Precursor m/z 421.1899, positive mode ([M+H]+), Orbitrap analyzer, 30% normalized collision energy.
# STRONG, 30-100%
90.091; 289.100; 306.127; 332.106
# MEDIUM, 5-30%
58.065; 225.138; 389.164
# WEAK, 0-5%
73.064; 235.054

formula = C20H28N4O4S
fragments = 389.164 C19H25N4O3S+; 332.106 C16H18N3O3S+; 306.127 C15H20N3O2S+; 289.100 C15H17N2O2S+; 90.091 C4H12NO+
smiles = COCCCNC(=O)NC1CCN(C2=NS(=O)(=O)C(c3ccccc3)=C2C)CC1
name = 1-(3-METHOXYPROPYL)-3-[1-(4-METHYL-1,1-DIOXIDO-5-PHENYL-3-ISOTHIAZOLYL)-4-PIPERIDINYL]UREA
